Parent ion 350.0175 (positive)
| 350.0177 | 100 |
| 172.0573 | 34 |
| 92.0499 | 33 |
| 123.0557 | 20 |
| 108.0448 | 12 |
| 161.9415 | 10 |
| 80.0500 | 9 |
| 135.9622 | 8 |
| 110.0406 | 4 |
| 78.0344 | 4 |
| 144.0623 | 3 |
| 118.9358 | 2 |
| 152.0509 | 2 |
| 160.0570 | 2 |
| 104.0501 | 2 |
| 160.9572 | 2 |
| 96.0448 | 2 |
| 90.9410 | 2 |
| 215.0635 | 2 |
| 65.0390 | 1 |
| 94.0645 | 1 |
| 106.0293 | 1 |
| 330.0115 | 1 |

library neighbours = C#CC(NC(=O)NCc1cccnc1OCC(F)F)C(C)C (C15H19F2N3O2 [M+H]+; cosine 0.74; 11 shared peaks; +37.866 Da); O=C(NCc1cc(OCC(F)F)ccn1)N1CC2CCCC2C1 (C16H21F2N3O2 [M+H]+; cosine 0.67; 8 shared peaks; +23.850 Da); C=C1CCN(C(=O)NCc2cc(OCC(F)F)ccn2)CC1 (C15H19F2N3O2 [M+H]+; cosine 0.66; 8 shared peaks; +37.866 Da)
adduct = [M+H]+
formula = C12H10ClF2N3O3S
fragments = 172.0573 C8H8F2NO+; 161.9415 C4HClNO2S+; 123.0557 C6H7N2O+; 108.0448 C6H6NO+; 92.0499 C6H6N+
groups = amide; pyridine; aryl chloride
smiles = O=C(NCc1cccnc1OCC(F)F)c1snc(O)c1Cl
instrument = Bruker timsTOF Pro 2
collision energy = 20/40/60 eV combined
ccs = 175.1
